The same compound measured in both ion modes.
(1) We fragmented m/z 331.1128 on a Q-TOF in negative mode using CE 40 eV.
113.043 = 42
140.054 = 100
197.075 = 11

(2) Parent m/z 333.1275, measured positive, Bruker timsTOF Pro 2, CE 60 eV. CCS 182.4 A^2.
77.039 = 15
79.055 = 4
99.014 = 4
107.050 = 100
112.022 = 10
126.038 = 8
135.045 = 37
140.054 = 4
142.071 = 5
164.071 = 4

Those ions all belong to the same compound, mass 332.1201 from 331.1128 as [M-H]-, 332.1202 from 333.1275 as [M+H]+.
Q: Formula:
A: C17H20N2O3S
Q: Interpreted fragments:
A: from the [M+H]+ precursor, 140.054 C7H10NS+, 135.045 C8H7O2+, 126.038 C6H8NS+, 107.050 C7H7O+, 77.039 C6H5+
Q: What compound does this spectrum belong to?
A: 4-{[1-(4-tert-butyl-1,3-thiazol-5-yl)-N-methylformamido]methyl}benzoic acid
Q: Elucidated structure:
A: CN(Cc1ccc(C(=O)O)cc1)C(=O)c1scnc1C(C)(C)C
